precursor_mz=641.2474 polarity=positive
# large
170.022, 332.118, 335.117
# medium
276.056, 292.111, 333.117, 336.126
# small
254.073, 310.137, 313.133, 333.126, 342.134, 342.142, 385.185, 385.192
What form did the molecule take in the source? [2M+Na]+. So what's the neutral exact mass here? 309.1289. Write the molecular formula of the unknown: C15H17F2N3O2. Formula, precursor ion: C30H34F4N6NaO4+. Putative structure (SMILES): c1(C(=O)Nc2cc(F)c(OC(C)(C)C)c(F)c2)cnn(C)c1. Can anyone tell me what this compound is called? N-[4-(tert-butoxy)-3,5-difluorophenyl]-1-methyl-1H-pyrazole-4-carboxamide. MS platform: Bruker timsTOF Pro 2. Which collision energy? 20/40/60 eV combined. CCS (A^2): 244.9.
